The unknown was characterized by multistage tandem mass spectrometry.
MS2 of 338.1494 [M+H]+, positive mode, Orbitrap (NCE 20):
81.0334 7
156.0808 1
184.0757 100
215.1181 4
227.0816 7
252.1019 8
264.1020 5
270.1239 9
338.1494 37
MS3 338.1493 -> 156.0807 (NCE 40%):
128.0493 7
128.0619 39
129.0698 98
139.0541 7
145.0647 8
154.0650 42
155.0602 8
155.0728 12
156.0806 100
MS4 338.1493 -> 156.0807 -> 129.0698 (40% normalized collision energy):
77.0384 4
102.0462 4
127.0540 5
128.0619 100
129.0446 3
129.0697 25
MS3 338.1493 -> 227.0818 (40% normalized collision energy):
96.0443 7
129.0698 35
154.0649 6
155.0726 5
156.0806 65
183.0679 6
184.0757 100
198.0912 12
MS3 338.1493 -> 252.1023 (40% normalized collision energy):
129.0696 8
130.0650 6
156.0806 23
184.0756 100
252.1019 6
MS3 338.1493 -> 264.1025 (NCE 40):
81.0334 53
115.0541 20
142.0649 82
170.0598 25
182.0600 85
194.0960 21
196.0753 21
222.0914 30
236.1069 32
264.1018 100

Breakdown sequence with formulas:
C19H20N3O3+ -(C8H10N2O3)-> C11H10N+ -(CHN)-> C10H9+
C19H20N3O3+ -(C6H9NO)-> C13H11N2O2+
Q: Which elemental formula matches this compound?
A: C19H19N3O3
Q: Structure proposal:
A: CN(Cc1cccnc1Oc1ccccc1)C(=O)NCc1ccco1
Q: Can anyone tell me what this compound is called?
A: 3-[(FURAN-2-YL)METHYL]-1-METHYL-1-[(2-PHENOXYPYRIDIN-3-YL)METHYL]UREA
